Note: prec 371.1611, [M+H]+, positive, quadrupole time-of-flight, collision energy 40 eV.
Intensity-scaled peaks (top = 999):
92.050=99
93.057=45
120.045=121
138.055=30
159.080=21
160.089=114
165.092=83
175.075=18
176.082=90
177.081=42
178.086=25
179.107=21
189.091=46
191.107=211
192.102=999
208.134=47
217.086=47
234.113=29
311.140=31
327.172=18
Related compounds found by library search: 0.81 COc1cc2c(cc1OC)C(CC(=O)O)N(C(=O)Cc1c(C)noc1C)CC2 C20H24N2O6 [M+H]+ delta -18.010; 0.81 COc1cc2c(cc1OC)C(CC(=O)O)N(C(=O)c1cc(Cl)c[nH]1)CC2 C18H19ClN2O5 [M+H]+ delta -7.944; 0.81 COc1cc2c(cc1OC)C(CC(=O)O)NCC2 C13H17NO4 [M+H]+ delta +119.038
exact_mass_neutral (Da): 370.1529
Formula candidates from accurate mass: C21H26N2S2 (+0.2 ppm), C20H22N2O5 (+2.6 ppm), C17H26ClF3O3 (+4.2 ppm), C16H24FN4O3P (-8.6 ppm); 85 CHNOPSFCl formulas within 10 ppm
What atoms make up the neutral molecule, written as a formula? C20H22N2O5
Major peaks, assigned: 192.102 C11H14NO2+, 191.107 C12H15O2+, 160.089 C11H12O+, 120.045 C7H6NO+, 92.050 C6H6N+
Substance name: 2-{6,7-dimethoxy-2-[2-(pyridin-3-yl)acetyl]-1,2,3,4-tetrahydroisoquinolin-1-yl}acetic acid
Q: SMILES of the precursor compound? COc1cc2c(cc1OC)C(CC(=O)O)N(C(=O)Cc1cccnc1)CC2
